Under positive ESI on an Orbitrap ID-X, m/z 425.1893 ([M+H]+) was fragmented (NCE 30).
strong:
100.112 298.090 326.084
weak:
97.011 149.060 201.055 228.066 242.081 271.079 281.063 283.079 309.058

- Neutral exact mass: 424.1821
- Which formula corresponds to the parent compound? C24H28N2O3S
- Give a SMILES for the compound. Cc1cc(C)c2c(=O)cc(C(=O)NCC(c3cccs3)N3CCCCCC3)oc2c1
